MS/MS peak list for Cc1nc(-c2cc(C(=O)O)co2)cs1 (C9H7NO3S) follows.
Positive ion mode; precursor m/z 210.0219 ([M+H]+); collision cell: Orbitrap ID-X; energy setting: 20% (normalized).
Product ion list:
210.0218/100 = C9H8NO3S+;192.0111/21 = C9H6NO2S+;166.0320/6 = C8H8NOS+;138.0370/3 = C7H8NS+;97.0105/3
